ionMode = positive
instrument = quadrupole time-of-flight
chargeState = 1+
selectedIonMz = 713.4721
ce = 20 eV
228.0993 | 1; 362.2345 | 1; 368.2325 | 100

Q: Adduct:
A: [2M+Na]+
Q: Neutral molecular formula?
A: C20H31N3O2
Q: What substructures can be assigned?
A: tertiary amine, urea, benzene ring, pyrrolidine
Q: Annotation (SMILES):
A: CC(C)OCc1cccc(CNC(=O)N2CCC3CCC(C2)N3C)c1
